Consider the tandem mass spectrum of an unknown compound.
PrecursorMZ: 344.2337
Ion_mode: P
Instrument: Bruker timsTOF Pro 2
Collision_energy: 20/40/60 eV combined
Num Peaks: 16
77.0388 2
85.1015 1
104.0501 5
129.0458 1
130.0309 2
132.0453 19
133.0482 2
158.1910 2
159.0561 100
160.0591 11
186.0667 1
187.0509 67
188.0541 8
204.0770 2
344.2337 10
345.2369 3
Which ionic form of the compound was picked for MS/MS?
[M+H]+
Monoisotopic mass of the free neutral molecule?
343.2260
What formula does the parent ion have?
C20H30N3O2+
Which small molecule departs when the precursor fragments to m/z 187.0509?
C10H23N
What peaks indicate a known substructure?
77.0388 = phenyl
Which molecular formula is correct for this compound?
C20H29N3O2
Deduced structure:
c1ccc2cnn(CC(=O)NC(CCC(C)C)C(C)(C)C)c(=O)c2c1
